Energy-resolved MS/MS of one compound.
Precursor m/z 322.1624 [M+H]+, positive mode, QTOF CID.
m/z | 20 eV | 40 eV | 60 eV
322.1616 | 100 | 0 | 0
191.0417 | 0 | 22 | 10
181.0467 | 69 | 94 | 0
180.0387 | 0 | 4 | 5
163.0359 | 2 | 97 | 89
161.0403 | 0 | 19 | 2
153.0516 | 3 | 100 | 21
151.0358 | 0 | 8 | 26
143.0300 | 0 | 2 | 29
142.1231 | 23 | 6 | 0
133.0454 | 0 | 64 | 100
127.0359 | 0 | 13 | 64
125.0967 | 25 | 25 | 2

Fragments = 181.0467 C10H7F2O+; 163.0359 C10H5F2+; 153.0516 C9H7F2+; 151.0358 C9H5F2+; 142.1231 C8H16NO+; 127.0359 C7H5F2+; 125.0967 C8H13O+
Formula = C18H21F2NO2
Smiles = CC1(C)C(NC(=O)C2CC2c2cccc(F)c2F)C2CCOC21
Name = 2-(2,3-difluorophenyl)-N-{7,7-dimethyl-2-oxabicyclo[3.2.0]heptan-6-yl}cyclopropane-1-carboxamide
